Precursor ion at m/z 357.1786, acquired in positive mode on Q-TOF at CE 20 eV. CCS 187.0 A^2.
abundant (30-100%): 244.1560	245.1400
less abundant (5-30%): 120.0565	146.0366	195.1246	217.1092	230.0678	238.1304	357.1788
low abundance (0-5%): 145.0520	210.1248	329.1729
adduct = [M+H]+
formula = C16H20N8O2
smiles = c12cccnn1c(C(=O)NC(CCNC(=O)c1c[nH]nn1)C(C)C)cn2
